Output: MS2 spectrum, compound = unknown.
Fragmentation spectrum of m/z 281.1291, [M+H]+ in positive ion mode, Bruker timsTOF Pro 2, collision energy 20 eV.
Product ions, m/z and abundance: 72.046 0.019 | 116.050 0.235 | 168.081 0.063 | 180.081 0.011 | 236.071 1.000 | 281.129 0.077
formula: C17H16N2O2
name: 2-[(2-cyanophenyl)methoxy]-N,N-dimethylbenzamide
smiles: CN(C)C(=O)c1ccccc1OCc1ccccc1C#N
